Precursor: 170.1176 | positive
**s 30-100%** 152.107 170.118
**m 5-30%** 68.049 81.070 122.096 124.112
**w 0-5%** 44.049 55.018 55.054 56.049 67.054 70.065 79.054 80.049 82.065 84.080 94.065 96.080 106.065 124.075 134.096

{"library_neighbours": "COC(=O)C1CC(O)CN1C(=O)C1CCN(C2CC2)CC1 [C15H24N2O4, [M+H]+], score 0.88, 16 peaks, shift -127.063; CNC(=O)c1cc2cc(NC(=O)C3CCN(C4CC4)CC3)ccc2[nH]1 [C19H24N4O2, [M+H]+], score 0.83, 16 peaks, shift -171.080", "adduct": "[M+H]+", "candidate_formulas": "C9H15NO2 (+0.3 ppm)", "formula": "C9H15NO2", "neutral_losses": "H2O (water) to 152.107; H4O2 (two waters) to 134.096; CH2O2 (formic acid (or H2O + CO)) to 124.112", "diagnostic_ions": "70.065 = pyrrolinium (proline/pyrrolidine immonium)", "rdbe": "3", "smiles": "O=C(O)C1CC2CCCCN2C1", "instrument": "Orbitrap ID-X", "collision_energy": "stepped or merged NCE 20/45/60"}
